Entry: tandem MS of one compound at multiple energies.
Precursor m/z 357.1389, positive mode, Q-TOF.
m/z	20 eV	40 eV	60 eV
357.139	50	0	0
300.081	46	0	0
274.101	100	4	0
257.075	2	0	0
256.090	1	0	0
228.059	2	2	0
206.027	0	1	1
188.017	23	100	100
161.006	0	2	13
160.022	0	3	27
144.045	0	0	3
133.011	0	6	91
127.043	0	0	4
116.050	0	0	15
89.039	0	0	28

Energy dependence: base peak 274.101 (C14H16N3OS+) at low CE -> 188.017 (C10H6NOS+) at high CE.
Adduct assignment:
[M+H]+
Fragment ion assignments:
300.081 C15H14N3O2S+, 274.101 C14H16N3OS+, 188.017 C10H6NOS+, 160.022 C9H6NS+
Suggest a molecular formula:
C18H20N4O2S
Connectivity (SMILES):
N1(C(=O)c2ncsc2-c2ccccc2)CCC(NC(=O)NC2CC2)C1
